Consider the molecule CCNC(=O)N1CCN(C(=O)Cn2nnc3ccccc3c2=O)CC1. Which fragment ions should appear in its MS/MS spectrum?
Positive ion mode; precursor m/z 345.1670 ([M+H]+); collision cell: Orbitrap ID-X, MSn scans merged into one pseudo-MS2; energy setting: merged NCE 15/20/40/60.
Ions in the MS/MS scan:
56.0494 35
70.0650 22
77.0385 14
85.0759 30
95.0490 13
99.0916 35
106.0650 10
121.0283 18
127.0864 34
132.0442 21
134.0599 36
170.1288 21
198.1235 100
228.1132 14
246.1237 100
317.1608 13
